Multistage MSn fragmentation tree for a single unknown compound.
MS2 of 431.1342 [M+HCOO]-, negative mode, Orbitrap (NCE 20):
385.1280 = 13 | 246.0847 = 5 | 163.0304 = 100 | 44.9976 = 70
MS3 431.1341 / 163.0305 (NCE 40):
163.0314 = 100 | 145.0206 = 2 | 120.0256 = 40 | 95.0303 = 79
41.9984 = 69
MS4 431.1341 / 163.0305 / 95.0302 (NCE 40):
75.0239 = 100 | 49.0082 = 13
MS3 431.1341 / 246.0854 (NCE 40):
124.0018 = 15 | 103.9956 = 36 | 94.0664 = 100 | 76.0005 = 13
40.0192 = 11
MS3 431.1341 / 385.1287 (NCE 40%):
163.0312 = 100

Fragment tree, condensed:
C18H19F4N4O4-, minus CH2O2 gives C17H17F4N4O2-
FORMULA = C17H18F4N4O2
SMILES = O=C(NCC(F)(F)F)C1CCN(Cc2noc(-c3ccc(F)cc3)n2)CC1
